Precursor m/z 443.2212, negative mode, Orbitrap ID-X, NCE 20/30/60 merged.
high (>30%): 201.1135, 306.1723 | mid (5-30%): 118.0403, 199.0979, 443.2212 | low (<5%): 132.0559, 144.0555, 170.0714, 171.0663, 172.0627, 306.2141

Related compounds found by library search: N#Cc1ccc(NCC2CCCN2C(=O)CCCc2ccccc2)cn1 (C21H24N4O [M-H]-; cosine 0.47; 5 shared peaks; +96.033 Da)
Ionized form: [M-H]-
Anyone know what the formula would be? C25H28N6O2
Exercise: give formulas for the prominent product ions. 306.1723 C18H20N5-; 201.1135 C11H13N4-; 199.0979 C11H11N4-
Name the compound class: Piperidines
Annotation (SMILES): Cc1noc(C)c1CC(=O)N1CCCC2(C1)Nc1cccnc1N=C2NCc1ccccc1
